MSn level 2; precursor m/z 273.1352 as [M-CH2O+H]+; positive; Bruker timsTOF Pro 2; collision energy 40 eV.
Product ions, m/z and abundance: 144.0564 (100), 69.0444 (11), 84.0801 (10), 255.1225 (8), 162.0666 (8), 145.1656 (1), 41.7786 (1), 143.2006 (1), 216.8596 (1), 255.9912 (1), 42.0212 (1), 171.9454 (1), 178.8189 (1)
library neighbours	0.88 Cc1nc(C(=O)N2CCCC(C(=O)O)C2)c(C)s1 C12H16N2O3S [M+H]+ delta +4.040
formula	C15H18N4O3
precursor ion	C14H17N4O2+
fragments	255.1225 C14H15N4O+, 144.0564 C8H6N3+, 84.0801 C5H10N+, 69.0444 C3H5N2+
smiles	COC1CC(CO)N(C(=O)c2cc(-n3cccn3)ccn2)C1
name	[(2S,4R)-4-methoxy-1-[4-(1H-pyrazol-1-yl)pyridine-2-carbonyl]pyrrolidin-2-yl]methanol
